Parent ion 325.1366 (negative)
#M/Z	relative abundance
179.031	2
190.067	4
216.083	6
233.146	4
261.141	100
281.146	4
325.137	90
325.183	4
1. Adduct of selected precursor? [M-H]-
2. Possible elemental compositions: C16H20F2N2O3 (-1.0 ppm), C18H24ClFO2 (-3.1 ppm), C11H18N8O4 (-3.8 ppm), C15H28Cl2O3 (+7.1 ppm), C16H20F6 (-9.3 ppm); 45 CHNOPSFCl formulas within 10 ppm
3. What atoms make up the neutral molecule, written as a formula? C16H20F2N2O3
4. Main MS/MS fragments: 281.146 C15H19F2N2O-; 261.141 C15H18FN2O-; 233.146 C14H18FN2-; 216.083 C13H11FNO-; 190.067 C11H9FNO-
5. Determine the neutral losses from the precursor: CO2 (carbon dioxide) to 281.146
6. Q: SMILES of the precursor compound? CN(C)CCN(CC(=O)O)C(=O)C1CC1c1cccc(F)c1F
7. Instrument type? Bruker timsTOF Pro 2
8. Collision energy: 20 eV
9. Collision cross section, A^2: 188.9
